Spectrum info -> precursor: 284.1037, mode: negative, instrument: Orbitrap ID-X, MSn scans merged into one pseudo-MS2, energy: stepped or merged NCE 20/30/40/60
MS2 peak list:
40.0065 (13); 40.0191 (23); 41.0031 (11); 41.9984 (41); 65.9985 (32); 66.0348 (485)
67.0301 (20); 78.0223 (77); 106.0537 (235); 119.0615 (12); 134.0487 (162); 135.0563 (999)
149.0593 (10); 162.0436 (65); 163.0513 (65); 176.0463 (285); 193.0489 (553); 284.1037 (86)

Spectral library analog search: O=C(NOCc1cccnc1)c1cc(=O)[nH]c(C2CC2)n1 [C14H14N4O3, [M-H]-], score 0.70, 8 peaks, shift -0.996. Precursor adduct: [M-H]-. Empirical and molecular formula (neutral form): C15H15N3O3. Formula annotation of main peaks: 193.0489 C8H7N3O3-, 176.0463 C8H6N3O2-, 135.0563 C7H7N2O-, 134.0487 C7H6N2O-, 106.0537 C6H6N2-. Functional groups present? amide; benzene ring; pyrimidine. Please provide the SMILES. O=C(NOCc1ccccc1)c1cnc(C2CC2)[nH]c1=O.
